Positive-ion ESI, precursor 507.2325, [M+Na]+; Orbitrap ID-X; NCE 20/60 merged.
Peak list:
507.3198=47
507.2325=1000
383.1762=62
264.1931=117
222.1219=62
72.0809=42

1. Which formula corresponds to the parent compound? C24H32N6O5
2. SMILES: CC1NC(=O)CNC(=O)C(C(C)C)NC(=O)C(C)NC(=O)C(Cc2c[nH]c3ccccc23)NC1=O
